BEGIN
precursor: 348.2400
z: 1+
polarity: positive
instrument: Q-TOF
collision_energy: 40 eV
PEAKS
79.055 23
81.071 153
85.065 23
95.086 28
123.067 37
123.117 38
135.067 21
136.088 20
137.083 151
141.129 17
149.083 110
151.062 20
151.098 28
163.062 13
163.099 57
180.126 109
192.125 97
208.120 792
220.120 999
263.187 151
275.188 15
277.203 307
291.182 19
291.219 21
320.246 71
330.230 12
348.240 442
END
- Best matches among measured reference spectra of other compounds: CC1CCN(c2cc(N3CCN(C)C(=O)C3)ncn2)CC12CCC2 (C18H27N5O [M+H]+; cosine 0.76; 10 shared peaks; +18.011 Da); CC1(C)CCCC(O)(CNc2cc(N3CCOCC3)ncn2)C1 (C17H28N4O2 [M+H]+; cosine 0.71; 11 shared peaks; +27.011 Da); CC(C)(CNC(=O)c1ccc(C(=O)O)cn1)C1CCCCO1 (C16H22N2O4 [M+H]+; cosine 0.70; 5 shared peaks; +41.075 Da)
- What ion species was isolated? [M+H]+
- Candidate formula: C18H29N5O2
- Main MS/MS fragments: 277.203 C15H25N4O+, 263.187 C14H23N4O+, 220.120 C10H14N5O+, 208.120 C9H14N5O+, 180.126 C8H14N5+, 149.083 C7H9N4+, 137.083 C6H9N4+, 81.071 C6H9+
- Annotation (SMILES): CC(C)C1OCCCC1CNc1cc(N2CCN(C)C(=O)C2)ncn1
- Assigned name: 1-methyl-4-[6-({[2-(propan-2-yl)oxan-3-yl]methyl}amino)pyrimidin-4-yl]piperazin-2-one
